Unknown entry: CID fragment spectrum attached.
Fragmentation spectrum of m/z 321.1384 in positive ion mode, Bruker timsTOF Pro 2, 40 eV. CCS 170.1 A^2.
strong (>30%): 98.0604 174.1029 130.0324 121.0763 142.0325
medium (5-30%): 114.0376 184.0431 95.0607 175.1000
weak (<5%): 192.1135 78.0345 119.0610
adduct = [M+H]+
formula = C15H20N4O2S
smiles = Cc1sc(=O)n(CCC(=O)NCCNc2ccccn2)c1C
name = 3-(4,5-dimethyl-2-oxo-2,3-dihydro-1,3-thiazol-3-yl)-N-{2-[(pyridin-2-yl)amino]ethyl}propanamide
